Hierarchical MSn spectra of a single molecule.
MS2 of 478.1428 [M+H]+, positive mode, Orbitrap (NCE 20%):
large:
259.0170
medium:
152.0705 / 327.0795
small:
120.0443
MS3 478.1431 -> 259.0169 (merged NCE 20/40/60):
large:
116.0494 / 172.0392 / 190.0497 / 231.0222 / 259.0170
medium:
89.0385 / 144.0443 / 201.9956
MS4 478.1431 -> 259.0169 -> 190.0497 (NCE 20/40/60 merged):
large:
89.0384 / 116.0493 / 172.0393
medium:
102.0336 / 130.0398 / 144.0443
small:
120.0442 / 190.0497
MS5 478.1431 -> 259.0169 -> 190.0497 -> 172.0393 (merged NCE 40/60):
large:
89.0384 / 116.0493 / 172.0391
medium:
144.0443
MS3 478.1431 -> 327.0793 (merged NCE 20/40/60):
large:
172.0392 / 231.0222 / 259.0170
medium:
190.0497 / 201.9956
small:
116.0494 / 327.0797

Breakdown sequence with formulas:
C25H24N3O5S+ -(C13H17NO2)-> C12H7N2O3S+
C25H24N3O5S+ -(C8H9NO2)-> C17H15N2O3S+
Q: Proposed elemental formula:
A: C25H23N3O5S
Q: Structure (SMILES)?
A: COC(=O)c1ccccc1NC(=O)CSc1nc2c(oc3ccccc32)c(=O)n1C1CCCC1
